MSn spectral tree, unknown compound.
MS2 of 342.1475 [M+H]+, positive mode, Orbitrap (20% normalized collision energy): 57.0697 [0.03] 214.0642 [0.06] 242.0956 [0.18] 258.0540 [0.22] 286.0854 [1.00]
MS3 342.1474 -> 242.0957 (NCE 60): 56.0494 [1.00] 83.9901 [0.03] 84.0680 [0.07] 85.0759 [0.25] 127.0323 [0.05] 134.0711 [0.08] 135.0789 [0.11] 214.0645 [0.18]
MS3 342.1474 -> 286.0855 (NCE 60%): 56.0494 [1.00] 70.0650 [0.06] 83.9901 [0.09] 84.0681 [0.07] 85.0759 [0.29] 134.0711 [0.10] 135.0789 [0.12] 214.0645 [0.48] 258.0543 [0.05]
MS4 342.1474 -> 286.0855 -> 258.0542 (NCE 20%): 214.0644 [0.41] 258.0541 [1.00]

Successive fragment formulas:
C15H24N3O4S+ -(C5H8O2)-> C10H16N3O2S+
C15H24N3O4S+ -(C4H8)-> C11H16N3O4S+ -(C2H4)-> C9H12N3O4S+
What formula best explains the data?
C15H23N3O4S
Putative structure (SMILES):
CCOC(=O)c1csc(N2CCN(C(=O)OC(C)(C)C)CC2)n1
